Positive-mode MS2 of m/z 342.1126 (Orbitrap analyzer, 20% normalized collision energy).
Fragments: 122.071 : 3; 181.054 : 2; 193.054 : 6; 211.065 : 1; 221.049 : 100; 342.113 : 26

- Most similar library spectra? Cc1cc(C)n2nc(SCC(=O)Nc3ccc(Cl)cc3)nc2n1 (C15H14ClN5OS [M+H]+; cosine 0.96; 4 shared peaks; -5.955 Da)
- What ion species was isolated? [M+H]+
- So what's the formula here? C15H15N7OS
- Top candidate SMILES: c1(SCC(=O)NN=Cc2cccnc2)nc2nc(C)cc(C)n2n1
